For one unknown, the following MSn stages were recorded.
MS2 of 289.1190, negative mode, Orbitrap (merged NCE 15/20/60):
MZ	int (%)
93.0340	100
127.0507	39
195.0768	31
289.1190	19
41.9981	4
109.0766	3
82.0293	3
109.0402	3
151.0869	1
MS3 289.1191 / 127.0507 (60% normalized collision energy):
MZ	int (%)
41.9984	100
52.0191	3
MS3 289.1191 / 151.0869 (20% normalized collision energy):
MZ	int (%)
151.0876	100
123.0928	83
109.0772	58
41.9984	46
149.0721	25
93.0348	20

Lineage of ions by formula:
C15H17N2O4-, minus C10H10O2 gives C5H7N2O2-
C15H17N2O4-, minus C7H6O3 gives C8H11N2O-
Name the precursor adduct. [M-H]-
Formula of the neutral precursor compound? C15H18N2O4
Connectivity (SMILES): O=C1CCC(NC(=O)CCCOc2ccccc2)C(=O)N1
